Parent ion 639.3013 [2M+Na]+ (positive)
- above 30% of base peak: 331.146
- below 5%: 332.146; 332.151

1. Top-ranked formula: C16H24N2O2S
2. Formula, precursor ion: C32H48N4NaO4S2+
3. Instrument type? Bruker timsTOF Pro 2
4. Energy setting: 60 eV
5. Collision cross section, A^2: 240.3
